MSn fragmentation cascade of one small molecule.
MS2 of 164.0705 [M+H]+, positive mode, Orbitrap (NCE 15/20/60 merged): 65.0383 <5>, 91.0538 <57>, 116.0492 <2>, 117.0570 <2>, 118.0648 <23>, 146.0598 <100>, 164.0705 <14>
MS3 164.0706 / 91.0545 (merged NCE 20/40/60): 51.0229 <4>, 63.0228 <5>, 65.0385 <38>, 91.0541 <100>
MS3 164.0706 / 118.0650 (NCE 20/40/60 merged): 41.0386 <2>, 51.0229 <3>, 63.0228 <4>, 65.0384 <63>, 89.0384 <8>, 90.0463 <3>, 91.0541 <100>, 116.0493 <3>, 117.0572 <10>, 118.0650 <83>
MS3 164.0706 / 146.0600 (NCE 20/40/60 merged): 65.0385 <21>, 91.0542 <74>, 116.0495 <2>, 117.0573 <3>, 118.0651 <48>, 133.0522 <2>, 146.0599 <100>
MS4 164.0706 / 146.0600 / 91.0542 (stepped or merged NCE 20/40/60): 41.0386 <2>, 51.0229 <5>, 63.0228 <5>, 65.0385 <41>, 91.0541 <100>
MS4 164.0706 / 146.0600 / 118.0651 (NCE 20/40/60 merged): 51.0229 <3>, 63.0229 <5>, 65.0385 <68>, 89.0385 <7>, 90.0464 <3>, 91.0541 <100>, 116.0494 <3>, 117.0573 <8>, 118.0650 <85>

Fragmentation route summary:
C9H10NO2+, minus C2H3NO2 gives C7H7+
C9H10NO2+, minus CH2O2 gives C8H8N+
C9H10NO2+, minus H2O gives C9H8NO+, minus C2HNO gives C7H7+
C9H10NO2+, minus H2O gives C9H8NO+, minus CO gives C8H8N+
Q: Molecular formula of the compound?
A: C9H9NO2
Q: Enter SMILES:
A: C1CNc2c1cccc2C(=O)O
